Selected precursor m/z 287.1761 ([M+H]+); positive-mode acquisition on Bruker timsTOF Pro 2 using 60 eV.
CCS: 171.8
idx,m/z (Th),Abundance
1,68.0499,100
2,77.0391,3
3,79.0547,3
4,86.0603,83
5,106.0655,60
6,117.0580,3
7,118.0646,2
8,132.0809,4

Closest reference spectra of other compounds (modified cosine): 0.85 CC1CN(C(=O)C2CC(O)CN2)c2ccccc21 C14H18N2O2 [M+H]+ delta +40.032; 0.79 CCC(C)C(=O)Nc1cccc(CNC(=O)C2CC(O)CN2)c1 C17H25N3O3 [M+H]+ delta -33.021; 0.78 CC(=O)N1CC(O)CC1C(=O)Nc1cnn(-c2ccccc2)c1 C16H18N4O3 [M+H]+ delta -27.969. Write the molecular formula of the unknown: C17H22N2O2. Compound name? 5-({1',2'-dihydrospiro[cyclopentane-1,3'-indol]-1'-yl}carbonyl)pyrrolidin-3-ol. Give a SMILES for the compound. O=C(C1CC(O)CN1)N1CC2(CCCC2)c2ccccc21.
